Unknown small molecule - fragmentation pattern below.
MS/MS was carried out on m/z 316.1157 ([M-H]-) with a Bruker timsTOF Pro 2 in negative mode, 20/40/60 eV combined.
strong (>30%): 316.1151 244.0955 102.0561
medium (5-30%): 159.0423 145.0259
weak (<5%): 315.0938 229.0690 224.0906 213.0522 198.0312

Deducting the [M-H]- adduct from the precursor gives 316.1157 + 1.0073 = 317.1230 Da.
At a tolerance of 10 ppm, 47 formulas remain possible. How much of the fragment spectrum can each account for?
C13H15N7O3 -2.1 ppm, 99%
C12H19N3O7 +2.1 ppm, 98%
C15H18F3NO3 -2.8 ppm, 98%
Explained-intensity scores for C15H18F3NO3 and C13H15N7O3 are indistinguishable; the molecular formula is C15H18F3NO3 (-2.8 ppm, RDBE 6).
Can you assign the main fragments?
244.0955 C12H13F3NO-, loss of C3H4O2
159.0423 C8H6F3-, loss of C7H11NO3
145.0259 C7H4F3-, loss of C8H13NO3
102.0561 C4H8NO2-, loss of C11H9F3O
Substructure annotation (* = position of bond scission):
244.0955 *N(C)C(=O)CC(C)c1cccc(C(F)(F)F)c1
159.0423 *C(*)c1cccc(C(F)(F)F)c1
145.0259 *c1cccc(C(F)(F)F)c1
102.0561 *N(C)CCC(=O)O
Compound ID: 3-{N-methyl-3-[3-(trifluoromethyl)phenyl]butanamido}propanoic acid; molecular formula C15H18F3NO3; SMILES CC(CC(=O)N(C)CCC(=O)O)c1cccc(C(F)(F)F)c1
Closely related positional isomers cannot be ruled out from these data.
